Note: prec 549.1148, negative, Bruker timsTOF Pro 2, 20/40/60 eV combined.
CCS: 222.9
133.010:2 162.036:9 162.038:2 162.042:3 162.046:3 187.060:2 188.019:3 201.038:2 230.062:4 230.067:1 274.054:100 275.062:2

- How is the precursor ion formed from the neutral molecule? [2M-H]-
- Exact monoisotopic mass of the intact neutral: 275.0616
- State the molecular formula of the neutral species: C14H13NO3S
- What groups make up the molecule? carboxylic acid, lactam, benzene ring, thiophene
- Enter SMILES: O=C(O)C1CC(=O)N(Cc2csc3ccccc23)C1
- Common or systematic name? 1-[(1-benzothiophen-3-yl)methyl]-5-oxopyrrolidine-3-carboxylic acid
